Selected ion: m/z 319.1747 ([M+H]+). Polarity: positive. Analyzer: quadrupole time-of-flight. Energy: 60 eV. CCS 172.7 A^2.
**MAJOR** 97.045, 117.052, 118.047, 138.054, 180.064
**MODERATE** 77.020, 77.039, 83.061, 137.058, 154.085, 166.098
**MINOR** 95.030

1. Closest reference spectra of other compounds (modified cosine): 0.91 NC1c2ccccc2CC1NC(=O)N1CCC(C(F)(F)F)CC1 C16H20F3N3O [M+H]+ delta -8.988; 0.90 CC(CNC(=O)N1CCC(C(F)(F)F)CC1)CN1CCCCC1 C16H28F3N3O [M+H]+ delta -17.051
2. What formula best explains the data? C14H21F3N4O
3. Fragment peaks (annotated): 180.064 C7H9F3NO+; 138.054 C5H7F3N+; 118.047 C5H6F2N+; 117.052 C6H7F2+; 77.020 C3H3F2+
4. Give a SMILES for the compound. Cc1nccn1CCCNC(=O)N1CCC(C(F)(F)F)CC1
